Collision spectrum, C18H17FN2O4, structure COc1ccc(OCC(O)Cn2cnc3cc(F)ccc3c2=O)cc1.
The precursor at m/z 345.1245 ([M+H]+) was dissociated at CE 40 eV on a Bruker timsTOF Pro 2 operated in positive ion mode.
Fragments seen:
abundant (over 30%):
165.046 [C8H6FN2O+]
less abundant (5 to 30%):
221.072 [C11H10FN2O2+], 205.077 [C11H10FN2O+], 178.054 [C9H7FN2O+], 150.035, 147.036 [C8H4FN2+], 135.081 [C9H11O+], 123.044 [C7H7O2+]
CCS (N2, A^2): 175.2
